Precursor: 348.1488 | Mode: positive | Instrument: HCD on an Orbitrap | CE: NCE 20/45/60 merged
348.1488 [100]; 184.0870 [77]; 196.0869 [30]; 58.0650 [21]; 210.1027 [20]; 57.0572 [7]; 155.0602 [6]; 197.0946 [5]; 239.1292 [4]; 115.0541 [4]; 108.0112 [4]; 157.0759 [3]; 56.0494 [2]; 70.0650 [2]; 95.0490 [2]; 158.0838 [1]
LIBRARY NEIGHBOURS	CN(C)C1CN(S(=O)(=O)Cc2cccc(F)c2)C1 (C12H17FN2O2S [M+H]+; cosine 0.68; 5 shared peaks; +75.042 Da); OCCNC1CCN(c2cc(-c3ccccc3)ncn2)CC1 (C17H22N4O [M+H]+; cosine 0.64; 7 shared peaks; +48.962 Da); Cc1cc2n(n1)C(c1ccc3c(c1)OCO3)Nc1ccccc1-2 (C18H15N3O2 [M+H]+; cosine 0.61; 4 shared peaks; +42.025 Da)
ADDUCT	[M+H]+
FORMULA	C16H21N5O2S
FRAGMENTS	210.1027 C13H12N3+, 196.0869 C12H10N3+, 184.0870 C11H10N3+, 58.0650 C3H8N+, 57.0572 C3H7N+
SMILES	CN(C)S(=O)(=O)N(C)C1CN(c2ccc(-c3ccccc3)nn2)C1
